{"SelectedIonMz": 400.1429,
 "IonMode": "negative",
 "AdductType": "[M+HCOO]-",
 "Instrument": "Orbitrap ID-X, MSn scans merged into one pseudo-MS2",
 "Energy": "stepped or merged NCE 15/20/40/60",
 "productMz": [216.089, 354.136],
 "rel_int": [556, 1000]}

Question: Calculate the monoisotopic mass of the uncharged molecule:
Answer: 355.1445
Question: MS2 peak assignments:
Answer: 354.136 C18H17FN5O2-
Question: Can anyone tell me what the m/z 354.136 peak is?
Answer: C18H17FN5O2-
Question: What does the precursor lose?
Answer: CH2O2 (formic acid from the adduct) to 354.136
Question: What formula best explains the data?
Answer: C18H18FN5O2
Question: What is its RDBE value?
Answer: 12
Question: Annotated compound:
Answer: Repotrectinib
Question: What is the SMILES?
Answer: CC1CNC(=O)c2cnn3ccc(nc23)NC(C)c2cc(F)ccc2O1
